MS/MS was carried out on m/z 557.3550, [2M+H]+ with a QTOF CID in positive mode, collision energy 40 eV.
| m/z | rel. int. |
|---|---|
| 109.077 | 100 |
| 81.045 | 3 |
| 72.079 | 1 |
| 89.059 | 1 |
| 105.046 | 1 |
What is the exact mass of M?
278.1743
Deduce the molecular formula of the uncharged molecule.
C14H22N4O2
What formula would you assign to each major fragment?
109.077 C6H9N2+
Present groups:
amide; lactam; pyrazole
Write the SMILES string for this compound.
CCn1cc(CN(C(=O)C2CCNC2=O)C(C)C)cn1
